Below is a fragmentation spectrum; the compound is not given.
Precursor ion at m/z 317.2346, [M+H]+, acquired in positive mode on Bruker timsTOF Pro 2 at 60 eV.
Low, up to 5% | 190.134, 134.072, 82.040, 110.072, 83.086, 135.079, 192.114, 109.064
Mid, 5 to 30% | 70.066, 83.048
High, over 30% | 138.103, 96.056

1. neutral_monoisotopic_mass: 316.2263
2. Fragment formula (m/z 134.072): C7H8N3+
3. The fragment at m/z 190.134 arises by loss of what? C7H13NO
4. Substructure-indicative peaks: 70.066 = pyrrolinium (proline/pyrrolidine immonium)
5. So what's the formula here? C18H28N4O
6. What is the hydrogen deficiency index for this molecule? 7
7. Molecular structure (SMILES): C1CC(c2nnc3n2CCCCC3)N(C(=O)C2CC(C)(C)C2)C1
